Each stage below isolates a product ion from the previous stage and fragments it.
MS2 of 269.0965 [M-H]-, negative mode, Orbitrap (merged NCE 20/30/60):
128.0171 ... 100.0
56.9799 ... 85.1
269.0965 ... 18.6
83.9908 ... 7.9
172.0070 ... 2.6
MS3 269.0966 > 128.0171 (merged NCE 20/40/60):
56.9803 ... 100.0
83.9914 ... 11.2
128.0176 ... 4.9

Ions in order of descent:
C12H17N2O3S- -(C7H11NO2)-> C5H6NOS-
Formula: C12H18N2O3S
Smiles: CC(O)c1ncc(C(=O)NC2(C)CCOCC2)s1
